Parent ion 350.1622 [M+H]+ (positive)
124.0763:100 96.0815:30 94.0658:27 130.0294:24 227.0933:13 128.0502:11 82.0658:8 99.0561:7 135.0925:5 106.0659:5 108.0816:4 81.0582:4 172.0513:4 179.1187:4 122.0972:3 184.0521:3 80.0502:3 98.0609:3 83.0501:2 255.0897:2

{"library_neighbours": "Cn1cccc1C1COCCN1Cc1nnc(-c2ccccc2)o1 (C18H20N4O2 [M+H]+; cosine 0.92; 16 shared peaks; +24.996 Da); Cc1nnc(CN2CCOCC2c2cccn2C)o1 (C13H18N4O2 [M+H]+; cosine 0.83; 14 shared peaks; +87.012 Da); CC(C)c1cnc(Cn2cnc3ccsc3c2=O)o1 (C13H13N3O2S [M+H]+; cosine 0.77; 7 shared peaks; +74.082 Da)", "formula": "C19H19N5O2", "fragments": "124.0763 C7H10NO+; 96.0815 C6H10N+; 94.0658 C6H8N+", "smiles": "Cn1cccc1C1COCCN1Cc1nnc(-c2ccc(C#N)cc2)o1", "instrument": "Bruker timsTOF Pro 2", "collision_energy": "40 eV", "ccs": "190.6"}
